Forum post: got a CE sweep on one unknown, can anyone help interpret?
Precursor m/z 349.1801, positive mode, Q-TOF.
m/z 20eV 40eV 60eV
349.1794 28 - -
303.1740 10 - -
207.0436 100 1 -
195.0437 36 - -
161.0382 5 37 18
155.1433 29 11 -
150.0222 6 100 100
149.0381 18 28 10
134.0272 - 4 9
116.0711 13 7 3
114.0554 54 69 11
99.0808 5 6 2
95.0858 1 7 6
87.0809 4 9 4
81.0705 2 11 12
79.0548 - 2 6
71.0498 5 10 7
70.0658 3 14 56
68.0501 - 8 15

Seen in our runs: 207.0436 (C6H11N2O4S+) tops the low-energy scan, 150.0222 (C4H8NO3S+) tops the high-energy scan.
ADDUCT	[M+H]+
FRAGMENTS	207.0436 C6H11N2O4S+; 195.0437 C5H11N2O4S+; 161.0382 C5H9N2O2S+; 155.1433 C10H19O+; 150.0222 C4H8NO3S+; 149.0381 C4H9N2O2S+; 116.0711 C5H10NO2+; 114.0554 C5H8NO2+
FORMULA	C15H28N2O5S
SMILES	CC(C)(C)C1OCCCC1CNS(=O)(=O)N1CCCC1C(=O)O
NAME	1-{[(2-tert-butyloxan-3-yl)methyl]sulfamoyl}pyrrolidine-2-carboxylic acid
